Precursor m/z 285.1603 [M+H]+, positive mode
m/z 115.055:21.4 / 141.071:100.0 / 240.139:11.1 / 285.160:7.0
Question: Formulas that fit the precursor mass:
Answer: C9H22ClFN6O (+0.9 ppm), C12H23F3N2S (-1.3 ppm), C17H20N2O2 (+1.9 ppm), C11H25ClN2O4 (+9.6 ppm); 23 CHNOPSFCl formulas within 10 ppm
Question: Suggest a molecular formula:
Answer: C17H20N2O2
Question: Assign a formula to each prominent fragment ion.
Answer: 240.139 C16H18NO+; 141.071 C11H9+
Question: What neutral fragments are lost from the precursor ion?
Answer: CH3NO (formamide (or NH3 + CO)) to 240.139
Question: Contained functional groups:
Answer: amide; methoxy; tertiary amine; benzene ring; pyrrolidine
Question: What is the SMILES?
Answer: COC1CC(C(N)=O)N(Cc2ccc3ccccc3c2)C1
Question: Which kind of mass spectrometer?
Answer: Bruker timsTOF Pro 2
Question: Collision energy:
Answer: stepped 20/40/60 eV
Question: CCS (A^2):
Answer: 167.6
